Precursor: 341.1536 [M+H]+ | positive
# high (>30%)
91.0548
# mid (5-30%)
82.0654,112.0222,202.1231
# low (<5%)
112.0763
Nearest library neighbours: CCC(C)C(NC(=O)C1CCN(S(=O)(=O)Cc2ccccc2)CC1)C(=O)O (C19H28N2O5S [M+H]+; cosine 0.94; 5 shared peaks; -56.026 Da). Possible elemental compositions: C16H24N2O4S (+1.9 ppm), C13H22F6O3 (-2.9 ppm), C14H29O5PS (-3.0 ppm), C19H20F4O (+3.8 ppm), C16H25ClN4S (-7.4 ppm); 59 CHNOPSFCl formulas within 10 ppm. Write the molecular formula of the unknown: C16H24N2O4S. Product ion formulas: 112.0222 C5H6NS+; 91.0548 C7H7+; 82.0654 C5H8N+. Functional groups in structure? amide, alcohol, sulfonamide, benzene ring, piperidine. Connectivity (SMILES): O=C(NCCCO)C1CCN(S(=O)(=O)Cc2ccccc2)CC1. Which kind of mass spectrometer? Bruker timsTOF Pro 2. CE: 40 eV. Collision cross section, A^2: 172.7.
